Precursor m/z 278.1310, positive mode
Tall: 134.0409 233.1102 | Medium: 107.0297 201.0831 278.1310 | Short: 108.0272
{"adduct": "[M+H]+", "formula": "C14H16FN3O2", "smiles": "COC1CC(C(N)=O)N(Cc2ccc(C#N)cc2F)C1", "instrument": "Bruker timsTOF Pro 2", "collision_energy": "20/40/60 eV combined"}
